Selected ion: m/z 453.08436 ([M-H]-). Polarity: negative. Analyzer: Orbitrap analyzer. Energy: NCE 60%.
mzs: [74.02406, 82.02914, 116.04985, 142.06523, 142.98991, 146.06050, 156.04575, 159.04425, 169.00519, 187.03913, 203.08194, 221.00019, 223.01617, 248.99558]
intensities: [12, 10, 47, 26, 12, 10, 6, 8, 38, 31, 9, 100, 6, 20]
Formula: C23H19ClN2O6
Smiles: Cc1c(CC(=O)NC(Cc2c[nH]c3ccccc23)C(=O)O)c(=O)oc2cc(O)c(Cl)cc12
